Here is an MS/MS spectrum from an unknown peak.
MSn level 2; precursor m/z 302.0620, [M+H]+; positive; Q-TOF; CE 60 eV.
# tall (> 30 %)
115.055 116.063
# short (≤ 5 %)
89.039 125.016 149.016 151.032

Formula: C13H16ClNO3S
Groups: amide, sulfone, benzene ring, aryl chloride
Smiles: CS(=O)(=O)CCNC(=O)C1(c2cccc(Cl)c2)CC1
